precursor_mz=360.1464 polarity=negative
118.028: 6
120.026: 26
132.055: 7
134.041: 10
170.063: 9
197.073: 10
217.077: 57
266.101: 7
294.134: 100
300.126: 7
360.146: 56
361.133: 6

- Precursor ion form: [M+HCOO]-
- What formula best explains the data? C16H18FN5O
- Can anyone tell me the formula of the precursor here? C17H19FN5O3-
- Please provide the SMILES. Cn1cnnc1CC1(O)CCCN(c2ccc(C#N)cc2F)C1
- Which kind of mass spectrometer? Bruker timsTOF Pro 2
- CE: 20/40/60 eV combined
- CCS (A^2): 182.3
